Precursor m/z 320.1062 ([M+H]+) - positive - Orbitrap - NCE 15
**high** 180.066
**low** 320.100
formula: C15H17N3O3S
smiles: C1CCc2nc(NC(=O)Cn3cc(OC)c(=O)cc3C)sc21
